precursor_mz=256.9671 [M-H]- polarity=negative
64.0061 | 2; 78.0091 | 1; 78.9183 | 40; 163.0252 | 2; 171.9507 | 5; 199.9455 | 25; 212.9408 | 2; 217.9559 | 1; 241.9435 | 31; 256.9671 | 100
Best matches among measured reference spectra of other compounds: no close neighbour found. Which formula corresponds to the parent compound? C7H7BrN4O2. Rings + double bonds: 6. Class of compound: Organoheterocyclic compounds > Imidazopyrimidines > Purines and purine derivatives. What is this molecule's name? 8-Bromotheophylline. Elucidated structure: Brc1nc2c([nH]1)c(=O)n(C)c(=O)n2C. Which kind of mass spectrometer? Orbitrap ID-X. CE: merged NCE 20/45/60.
